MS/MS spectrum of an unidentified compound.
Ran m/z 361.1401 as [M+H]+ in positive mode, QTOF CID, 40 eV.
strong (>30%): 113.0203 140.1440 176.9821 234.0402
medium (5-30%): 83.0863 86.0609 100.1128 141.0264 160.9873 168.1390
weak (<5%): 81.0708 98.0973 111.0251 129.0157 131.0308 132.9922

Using [M+H]+, the arithmetic 361.1401 - 1.0073 gives 360.1328 Da for M.
Of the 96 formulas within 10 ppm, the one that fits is C16H22F2N2O3S (+2.5 ppm, RDBE 6).
Key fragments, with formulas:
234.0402 C9H10F2NO2S+, loss of C7H13NO
176.9821 C6H3F2O2S+, loss of C10H20N2O
168.1390 C10H18NO+, loss of C6H5F2NO2S
160.9873 C6H3F2OS+, loss of C10H20N2O2
140.1440 C9H18N+, loss of C7H5F2NO3S
113.0203 C6H3F2+, loss of C10H20N2O3S
100.1128 C6H14N+, loss of C10H9F2NO3S
86.0609 C4H8NO+, loss of C12H15F2NO2S
83.0863 C6H11+, loss of C10H12F2N2O3S
Match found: C16H22F2N2O3S / C1CCCC1CNC(=O)C(C)(C)NS(=O)(=O)c1ccc(F)c(F)c1
